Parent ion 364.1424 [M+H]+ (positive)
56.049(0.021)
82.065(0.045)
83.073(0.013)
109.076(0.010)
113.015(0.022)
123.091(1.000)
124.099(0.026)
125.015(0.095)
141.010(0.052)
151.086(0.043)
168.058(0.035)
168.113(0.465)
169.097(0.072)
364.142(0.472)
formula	C18H22ClN3O3
groups	carboxylic acid; amide; benzene ring; pyrazole; aryl chloride
smiles	CCC(NC(=O)Cc1c(C)nn(C)c1C)(C(=O)O)c1ccc(Cl)cc1
instrument	Orbitrap ID-X
collision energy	stepped or merged NCE 20/45/60
